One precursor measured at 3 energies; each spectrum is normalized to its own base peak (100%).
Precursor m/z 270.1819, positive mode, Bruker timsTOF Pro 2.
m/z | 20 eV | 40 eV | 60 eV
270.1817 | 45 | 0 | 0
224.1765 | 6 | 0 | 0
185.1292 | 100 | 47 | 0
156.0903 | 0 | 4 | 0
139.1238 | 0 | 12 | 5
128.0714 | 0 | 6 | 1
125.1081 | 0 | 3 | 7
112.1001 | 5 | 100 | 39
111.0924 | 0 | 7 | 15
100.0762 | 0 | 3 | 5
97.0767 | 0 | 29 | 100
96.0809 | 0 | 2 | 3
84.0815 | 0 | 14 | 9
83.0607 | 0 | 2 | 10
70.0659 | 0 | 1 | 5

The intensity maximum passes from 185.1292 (C9H17N2O2+) at low energy to 97.0767 (C5H9N2+) at high energy.
{"adduct": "[M+H]+", "fragments": "185.1292 C9H17N2O2+; 139.1238 C8H15N2+; 112.1001 C6H12N2+; 111.0924 C6H11N2+; 97.0767 C5H9N2+; 84.0815 C5H10N+; 83.0607 C4H7N2+", "formula": "C13H23N3O3", "smiles": "CC(C(=O)O)N1CCN(C(C)C(=O)NC2CC2)CC1"}
